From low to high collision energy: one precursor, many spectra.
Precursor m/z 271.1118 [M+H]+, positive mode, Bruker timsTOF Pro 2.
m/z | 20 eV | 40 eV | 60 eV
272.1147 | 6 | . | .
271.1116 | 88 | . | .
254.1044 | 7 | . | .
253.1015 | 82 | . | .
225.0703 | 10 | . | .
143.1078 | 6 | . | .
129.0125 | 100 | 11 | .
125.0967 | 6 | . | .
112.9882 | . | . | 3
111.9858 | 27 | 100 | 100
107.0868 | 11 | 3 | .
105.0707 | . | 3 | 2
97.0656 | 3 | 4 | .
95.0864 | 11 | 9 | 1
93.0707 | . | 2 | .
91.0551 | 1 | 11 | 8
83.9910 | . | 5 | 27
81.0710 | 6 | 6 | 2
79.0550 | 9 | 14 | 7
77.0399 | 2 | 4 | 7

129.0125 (C4H5N2OS+) rules the low-energy spectrum, and 111.9858 (C4H2NOS+) rules the high-energy one.
fragments: 253.1015 C12H17N2O2S+, 225.0703 C10H13N2O2S+, 129.0125 C4H5N2OS+, 111.9858 C4H2NOS+, 107.0868 C8H11+, 95.0864 C7H11+, 91.0551 C7H7+, 83.9910 C3H2NS+
formula: C12H18N2O3S
smiles: O=C(NC(CCO)C1CCOCC1)c1cscn1
